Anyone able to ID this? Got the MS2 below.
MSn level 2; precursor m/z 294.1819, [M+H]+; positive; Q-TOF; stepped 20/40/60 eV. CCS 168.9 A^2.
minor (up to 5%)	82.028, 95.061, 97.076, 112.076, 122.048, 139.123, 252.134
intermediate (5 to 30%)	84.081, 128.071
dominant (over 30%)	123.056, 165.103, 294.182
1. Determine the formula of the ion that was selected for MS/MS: C15H24N3O3+
2. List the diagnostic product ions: 84.081 = tetrahydropyridinium (piperidine type)
3. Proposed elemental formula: C15H23N3O3
4. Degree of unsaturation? 6
5. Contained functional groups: carboxylic acid, amide, piperidine, pyrazole
6. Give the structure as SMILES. OC(=O)C1CCCN(C(=O)c2c(C)nn(CCC)c2C)C1
